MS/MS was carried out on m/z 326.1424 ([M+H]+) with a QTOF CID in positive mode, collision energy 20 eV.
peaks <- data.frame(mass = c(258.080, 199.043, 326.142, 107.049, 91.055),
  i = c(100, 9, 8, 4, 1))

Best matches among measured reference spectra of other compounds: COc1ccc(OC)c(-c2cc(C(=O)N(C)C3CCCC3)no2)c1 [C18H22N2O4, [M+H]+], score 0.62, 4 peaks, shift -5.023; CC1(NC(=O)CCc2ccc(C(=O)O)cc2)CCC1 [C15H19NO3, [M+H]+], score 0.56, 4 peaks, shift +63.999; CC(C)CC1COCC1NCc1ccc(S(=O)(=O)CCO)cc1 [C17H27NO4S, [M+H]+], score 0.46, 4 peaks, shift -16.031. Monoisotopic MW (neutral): 325.1348. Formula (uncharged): C16H23NO4S. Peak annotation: 258.080 C11H16NO4S+, 199.043 C9H11O3S+, 107.049 C7H7O+. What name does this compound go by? 2-{4-[({5-oxaspiro[3.4]octan-7-yl}amino)methyl]benzenesulfonyl}ethan-1-ol. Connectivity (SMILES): O=S(=O)(CCO)c1ccc(CNC2COC3(CCC3)C2)cc1.
